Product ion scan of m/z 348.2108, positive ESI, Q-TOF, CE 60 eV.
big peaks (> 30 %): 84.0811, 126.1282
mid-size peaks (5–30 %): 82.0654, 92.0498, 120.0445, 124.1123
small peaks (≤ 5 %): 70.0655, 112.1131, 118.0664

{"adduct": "[M+H]+", "formula": "C19H29N3OS", "fragments": "126.1282 C8H16N+; 124.1123 C8H14N+; 120.0445 C7H6NO+; 112.1131 C7H14N+; 92.0498 C6H6N+; 84.0811 C5H10N+; 82.0654 C5H8N+", "diagnostic_ions": "84.0811 = tetrahydropyridinium (piperidine type)", "smiles": "N1(C(C)C)CCC(Nc2cccc(C(=O)N3CCSCC3)c2)CC1"}
